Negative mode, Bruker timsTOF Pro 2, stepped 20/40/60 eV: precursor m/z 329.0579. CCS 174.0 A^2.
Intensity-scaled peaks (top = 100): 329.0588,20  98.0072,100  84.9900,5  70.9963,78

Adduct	[M-H]-
Neutral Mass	330.0650
Formula	C14H13F3N2O2S
Fragments	98.0072 C4H4NS-, 84.9900 CF3O-
Groups	amide; benzene ring; thiazole; trifluoromethyl
Name	4-methyl-N-{2-[4-(trifluoromethoxy)phenyl]ethyl}-1,3-thiazole-5-carboxamide
Smiles	Cc1ncsc1C(=O)NCCc1ccc(OC(F)(F)F)cc1
